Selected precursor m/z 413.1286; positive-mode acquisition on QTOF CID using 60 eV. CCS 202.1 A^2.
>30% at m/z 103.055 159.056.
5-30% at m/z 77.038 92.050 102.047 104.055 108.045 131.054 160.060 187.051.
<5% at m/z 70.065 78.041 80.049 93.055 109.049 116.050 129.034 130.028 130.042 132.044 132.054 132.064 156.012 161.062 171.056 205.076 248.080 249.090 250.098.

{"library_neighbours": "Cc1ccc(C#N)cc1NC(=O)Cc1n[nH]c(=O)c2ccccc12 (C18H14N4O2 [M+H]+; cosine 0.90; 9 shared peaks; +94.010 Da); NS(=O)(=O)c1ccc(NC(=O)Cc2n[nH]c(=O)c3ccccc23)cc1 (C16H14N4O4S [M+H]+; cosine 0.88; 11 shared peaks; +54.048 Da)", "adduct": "[M+H]+", "formula": "C20H20N4O4S", "smiles": "O=C(Cc1n[nH]c(=O)c2ccccc12)Nc1ccc(S(=O)(=O)N2CCCC2)cc1"}
